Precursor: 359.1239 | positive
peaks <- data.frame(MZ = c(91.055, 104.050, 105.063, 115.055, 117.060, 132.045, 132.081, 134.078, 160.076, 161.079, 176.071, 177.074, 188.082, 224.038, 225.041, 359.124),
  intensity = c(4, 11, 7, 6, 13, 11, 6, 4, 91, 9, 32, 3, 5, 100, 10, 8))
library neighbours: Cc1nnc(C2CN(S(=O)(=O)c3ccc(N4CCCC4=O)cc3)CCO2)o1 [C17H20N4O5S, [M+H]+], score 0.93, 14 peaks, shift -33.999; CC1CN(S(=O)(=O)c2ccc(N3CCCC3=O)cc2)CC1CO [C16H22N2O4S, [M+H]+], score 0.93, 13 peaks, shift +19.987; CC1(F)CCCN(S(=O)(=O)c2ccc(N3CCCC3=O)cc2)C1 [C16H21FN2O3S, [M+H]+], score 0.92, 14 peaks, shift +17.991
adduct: [M+H]+
candidate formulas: C16H20F2N2O3S (+1.0 ppm), C14H22F4N2S2 (+1.6 ppm), C19H19FN2O2S (+4.2 ppm), C13H19ClF4N4O (-4.8 ppm), C10H23ClN6O4S (-6.6 ppm); 100 CHNOPSFCl formulas within 10 ppm
formula: C16H20F2N2O3S
fragments: 224.038 C10H10NO3S+; 160.076 C10H10NO+; 132.045 C8H6NO+; 115.055 C9H7+; 104.050 C7H6N+
smiles: CC1CN(S(=O)(=O)c2ccc(N3CCCC3=O)cc2)CCC1(F)F
name: 1-{4-[(4,4-difluoro-3-methylpiperidin-1-yl)sulfonyl]phenyl}pyrrolidin-2-one
instrument: Bruker timsTOF Pro 2
collision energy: 20/40/60 eV combined
ccs: 181.3
